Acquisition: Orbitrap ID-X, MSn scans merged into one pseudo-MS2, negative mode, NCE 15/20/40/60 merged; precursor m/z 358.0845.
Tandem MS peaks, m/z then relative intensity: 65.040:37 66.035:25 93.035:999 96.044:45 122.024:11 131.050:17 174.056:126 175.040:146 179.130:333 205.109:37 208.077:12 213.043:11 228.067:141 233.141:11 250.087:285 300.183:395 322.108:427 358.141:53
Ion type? [M+Cl]-. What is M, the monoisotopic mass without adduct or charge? 323.1158. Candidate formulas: C14H17F4NO3 (+2.0 ppm), C19H17NO4 (-2.0 ppm), C11H22Cl2F3N3 (+2.5 ppm), C12H19F6NS (+2.7 ppm), C12H17N7O2S (-4.2 ppm); 27 CHNOPSFCl formulas within 5 ppm. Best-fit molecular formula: C19H17NO4. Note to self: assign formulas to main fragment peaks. 322.108 C19H16NO4-, 250.087 C16H12NO2-, 228.067 C13H10NO3-, 174.056 C10H8NO2-, 93.035 C6H5O-. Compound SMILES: Cc1cc(=O)oc2cc(NC(=O)C(C)Oc3ccccc3)ccc12.
